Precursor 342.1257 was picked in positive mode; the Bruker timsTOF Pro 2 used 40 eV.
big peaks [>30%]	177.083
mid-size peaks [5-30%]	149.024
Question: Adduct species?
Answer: [M+H]+
Question: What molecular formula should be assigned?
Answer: C18H16FN3O3
Question: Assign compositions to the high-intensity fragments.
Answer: 177.083 C10H10FN2+, 149.024 C8H5O3+
Question: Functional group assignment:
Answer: carboxylic acid, amide, benzene ring, imidazole, aryl fluoride
Question: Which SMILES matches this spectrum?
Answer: Cn1c(CCNC(=O)c2cccc(C(=O)O)c2)nc2c(F)cccc21
Question: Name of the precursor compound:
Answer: 3-{[2-(4-fluoro-1-methyl-1H-1,3-benzodiazol-2-yl)ethyl]carbamoyl}benzoic acid
